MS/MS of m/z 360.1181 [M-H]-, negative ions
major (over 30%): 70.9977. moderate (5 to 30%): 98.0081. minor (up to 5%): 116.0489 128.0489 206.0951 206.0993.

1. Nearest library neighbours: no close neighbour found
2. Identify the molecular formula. C21H19N3OS
3. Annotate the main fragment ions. 116.0489 C8H6N-; 98.0081 C4H4NS-
4. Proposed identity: N-[2-(1H-indol-3-yl)-2-phenylethyl]-4-methyl-1,3-thiazole-5-carboxamide
5. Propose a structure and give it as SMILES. Cc1ncsc1C(=O)NCC(c1ccccc1)c1c[nH]c2ccccc12
6. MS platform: Bruker timsTOF Pro 2
7. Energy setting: 60 eV
8. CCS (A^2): 187.6
